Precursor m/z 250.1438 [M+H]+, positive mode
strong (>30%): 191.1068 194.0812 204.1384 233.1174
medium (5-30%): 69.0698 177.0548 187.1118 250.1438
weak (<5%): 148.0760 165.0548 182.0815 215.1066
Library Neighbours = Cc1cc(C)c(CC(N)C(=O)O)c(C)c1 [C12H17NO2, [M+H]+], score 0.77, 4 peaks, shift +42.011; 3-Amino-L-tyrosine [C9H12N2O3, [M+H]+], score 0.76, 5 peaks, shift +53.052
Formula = C14H19NO3
Fragments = 233.1174 C14H17O3+, 194.0812 C10H12NO3+, 191.1068 C12H15O2+
Diagnostic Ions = 69.0698 = prenyl cation
Class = Amino acids, peptides, and analogues
Smiles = CC(C)=CCc1cc(CC(N)C(=O)O)ccc1O
Name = 3-dimethylallyl-l-tyrosine
Instrument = Orbitrap ID-X
Collision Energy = NCE 15
